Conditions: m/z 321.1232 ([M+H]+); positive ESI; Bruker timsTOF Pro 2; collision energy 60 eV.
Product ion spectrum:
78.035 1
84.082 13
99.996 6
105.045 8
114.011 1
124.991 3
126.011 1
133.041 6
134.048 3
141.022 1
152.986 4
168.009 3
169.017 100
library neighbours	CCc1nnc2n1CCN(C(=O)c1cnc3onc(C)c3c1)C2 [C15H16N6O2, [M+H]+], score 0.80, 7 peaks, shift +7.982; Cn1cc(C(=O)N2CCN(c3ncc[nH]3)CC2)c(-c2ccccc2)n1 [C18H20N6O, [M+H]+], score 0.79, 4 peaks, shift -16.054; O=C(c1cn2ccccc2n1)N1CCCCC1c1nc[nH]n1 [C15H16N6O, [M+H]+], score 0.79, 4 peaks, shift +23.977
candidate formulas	C14H17ClN6O (+2.1 ppm), C13H21ClF4O2 (-2.2 ppm), C17H15F3N2O (+7.1 ppm), C15H12N8O (+7.9 ppm), C11H21ClN6OS (-8.4 ppm); 60 CHNOPSFCl formulas within 10 ppm
formula	C14H17ClN6O
precursor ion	C14H18ClN6O+
diagnostic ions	84.082 = tetrahydropyridinium (piperidine type)
smiles	Cc1nccc(NC(=O)N2CCCC(n3ccnn3)C2)c1Cl
